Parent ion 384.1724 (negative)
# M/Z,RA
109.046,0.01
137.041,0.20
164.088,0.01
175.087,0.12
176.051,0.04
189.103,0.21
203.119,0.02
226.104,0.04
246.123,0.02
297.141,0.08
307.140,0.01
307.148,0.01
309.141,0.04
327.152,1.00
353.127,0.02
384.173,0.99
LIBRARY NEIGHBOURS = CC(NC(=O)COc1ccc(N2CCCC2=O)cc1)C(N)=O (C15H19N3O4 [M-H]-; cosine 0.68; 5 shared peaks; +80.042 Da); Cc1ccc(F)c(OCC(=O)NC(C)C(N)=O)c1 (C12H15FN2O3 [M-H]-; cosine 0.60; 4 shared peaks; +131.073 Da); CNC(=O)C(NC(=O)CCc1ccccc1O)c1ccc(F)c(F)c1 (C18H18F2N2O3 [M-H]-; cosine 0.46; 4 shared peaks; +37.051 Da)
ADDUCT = [M-H]-
FORMULA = C21H24FN3O3
SMILES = CNC(=O)C(NC(=O)CN1CCOC(c2cccc(F)c2)C1)c1ccccc1
INSTRUMENT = Bruker timsTOF Pro 2
COLLISION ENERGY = 20 eV
CCS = 196.6
